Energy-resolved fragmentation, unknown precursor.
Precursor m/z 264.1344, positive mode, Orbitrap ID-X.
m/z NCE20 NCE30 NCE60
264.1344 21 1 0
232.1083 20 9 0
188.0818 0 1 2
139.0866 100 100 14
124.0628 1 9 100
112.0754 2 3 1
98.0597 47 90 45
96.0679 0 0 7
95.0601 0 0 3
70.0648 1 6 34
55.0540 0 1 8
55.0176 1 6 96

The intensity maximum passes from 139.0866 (C7H11N2O+) at low energy to 124.0628 (C6H8N2O+) at high energy.
adduct: [M+H]+
formula: C13H17N3O3
name: (2R)-N-(2-methoxy-5-methylpyridin-3-yl)-6-oxopiperidine-2-carboxamide
smiles: COc1ncc(C)cc1NC(=O)C1CCCC(=O)N1
